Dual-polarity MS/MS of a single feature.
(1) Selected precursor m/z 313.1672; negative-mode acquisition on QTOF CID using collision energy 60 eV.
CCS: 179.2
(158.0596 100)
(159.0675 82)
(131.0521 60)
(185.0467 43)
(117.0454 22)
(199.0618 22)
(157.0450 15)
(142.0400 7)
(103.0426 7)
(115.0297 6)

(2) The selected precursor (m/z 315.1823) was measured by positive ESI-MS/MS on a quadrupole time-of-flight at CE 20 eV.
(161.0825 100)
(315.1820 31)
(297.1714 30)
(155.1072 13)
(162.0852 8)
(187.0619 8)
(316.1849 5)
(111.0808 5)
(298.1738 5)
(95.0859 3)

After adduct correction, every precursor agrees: 314.1745 from 313.1672 as [M-H]-, 314.1750 from 315.1823 as [M+H]+.
formula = C17H22N4O2
fragments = from the [M-H]- precursor, 199.0618 C10H7N4O-; 185.0467 C9H5N4O-; 159.0675 C8H7N4-; 158.0596 C10H8NO-; 142.0400 C8H4N3-
smiles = CCC1CC(CC(=O)Nc2cccc(-c3nnc[nH]3)c2)CCO1
name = 2-(2-ethyloxan-4-yl)-N-[3-(4H-1,2,4-triazol-3-yl)phenyl]acetamide
